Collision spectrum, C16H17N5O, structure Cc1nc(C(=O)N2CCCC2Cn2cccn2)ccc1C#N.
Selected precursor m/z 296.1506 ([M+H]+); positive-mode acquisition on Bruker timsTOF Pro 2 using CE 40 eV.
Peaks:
strong (>30%): 117.0452
medium (5-30%): 90.0341 145.0403 228.1138
weak (<5%): 110.0603 135.0562
